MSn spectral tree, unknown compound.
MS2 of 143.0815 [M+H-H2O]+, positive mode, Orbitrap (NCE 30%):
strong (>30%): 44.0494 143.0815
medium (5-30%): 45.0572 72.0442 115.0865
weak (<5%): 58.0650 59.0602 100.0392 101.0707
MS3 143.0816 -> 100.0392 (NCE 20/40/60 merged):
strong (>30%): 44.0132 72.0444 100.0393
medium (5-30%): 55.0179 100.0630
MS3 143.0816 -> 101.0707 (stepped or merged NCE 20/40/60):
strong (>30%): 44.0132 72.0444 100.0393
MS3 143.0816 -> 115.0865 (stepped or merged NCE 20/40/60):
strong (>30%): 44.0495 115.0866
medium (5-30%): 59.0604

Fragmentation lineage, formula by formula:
C6H11N2O2+ -(C2H5N)-> C4H6NO2+
C6H11N2O2+ -(C2H2O)-> C4H9N2O+
C6H11N2O2+ -(CO)-> C5H11N2O+
{"formula": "C6H12N2O3", "smiles": "CN(C)NC(=O)CCC(=O)O", "name": "Daminozide"}
